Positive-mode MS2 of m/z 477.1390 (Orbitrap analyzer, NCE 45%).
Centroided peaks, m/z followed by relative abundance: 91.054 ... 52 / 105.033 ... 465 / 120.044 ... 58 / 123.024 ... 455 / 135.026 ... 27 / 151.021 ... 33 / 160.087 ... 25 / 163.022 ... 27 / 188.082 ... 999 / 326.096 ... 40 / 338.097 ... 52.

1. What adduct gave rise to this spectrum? [M+H]+
2. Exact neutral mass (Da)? 476.1318
3. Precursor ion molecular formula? C25H22FN4O3S+
4. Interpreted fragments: 188.082 C10H10N3O+, 123.024 C7H4FO+, 105.033 C7H5O+
5. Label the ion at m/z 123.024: C7H4FO+
6. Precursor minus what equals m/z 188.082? C15H12FNO2S
7. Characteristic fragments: 105.033 = benzoyl
8. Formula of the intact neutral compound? C25H21FN4O3S
9. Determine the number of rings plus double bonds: 17
10. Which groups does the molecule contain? amide, ketone, methoxy, thioether, benzene ring, aryl fluoride
11. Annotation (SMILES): c1ccccc1C(=O)CSc1nnc(CNC(=O)c2ccccc2F)n1-c1ccccc1OC
